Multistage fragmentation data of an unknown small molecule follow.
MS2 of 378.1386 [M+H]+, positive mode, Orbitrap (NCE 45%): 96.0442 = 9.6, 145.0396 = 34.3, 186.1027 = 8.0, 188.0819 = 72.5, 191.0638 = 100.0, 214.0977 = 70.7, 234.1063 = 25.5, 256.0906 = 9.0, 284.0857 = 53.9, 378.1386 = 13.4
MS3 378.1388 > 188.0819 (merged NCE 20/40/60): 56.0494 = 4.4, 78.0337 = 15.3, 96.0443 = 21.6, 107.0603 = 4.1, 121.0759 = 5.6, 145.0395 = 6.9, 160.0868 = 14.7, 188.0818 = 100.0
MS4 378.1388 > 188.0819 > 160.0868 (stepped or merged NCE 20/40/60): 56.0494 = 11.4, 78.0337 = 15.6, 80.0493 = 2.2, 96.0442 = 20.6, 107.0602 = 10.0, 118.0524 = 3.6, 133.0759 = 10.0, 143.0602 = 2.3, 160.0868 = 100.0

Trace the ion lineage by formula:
C20H20N5OS+ -(C10H10N2S)-> C10H10N3O+ -(CO)-> C9H10N3+
{"formula": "C20H19N5OS", "smiles": "Cc1cccc2sc(N3CCN(c4cc(=O)n5ccccc5n4)CC3)nc12"}
